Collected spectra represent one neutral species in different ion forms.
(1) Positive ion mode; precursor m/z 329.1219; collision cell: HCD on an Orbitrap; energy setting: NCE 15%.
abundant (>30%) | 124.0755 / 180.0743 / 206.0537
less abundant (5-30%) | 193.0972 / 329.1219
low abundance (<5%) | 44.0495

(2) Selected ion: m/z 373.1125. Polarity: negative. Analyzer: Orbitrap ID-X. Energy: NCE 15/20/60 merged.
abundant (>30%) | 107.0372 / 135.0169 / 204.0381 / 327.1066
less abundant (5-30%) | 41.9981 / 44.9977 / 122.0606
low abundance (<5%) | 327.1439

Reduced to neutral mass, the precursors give 328.1146 from 329.1219 as [M+H]+; 328.1143 from 373.1125 as [M+HCOO]-.
Formula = C14H15F3N4O2
Fragments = from the [M+H]+ precursor, 206.0537 C7H7F3N3O+; 193.0972 C10H13N2O2+; 180.0743 C6H9F3N3+; 124.0755 C7H10NO+
Smiles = COc1cccc(NC(=O)NCCn2ccc(C(F)(F)F)n2)c1
